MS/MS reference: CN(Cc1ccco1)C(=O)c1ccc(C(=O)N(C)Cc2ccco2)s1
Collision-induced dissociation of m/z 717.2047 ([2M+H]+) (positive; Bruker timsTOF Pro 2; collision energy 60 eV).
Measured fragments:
# over 30%
248.038 [C12H10NO3S+] / 81.034 [C5H5O+]
# 5 to 30%
110.990 [C5H3OS+] / 168.012 [C7H6NO2S+] / 161.060
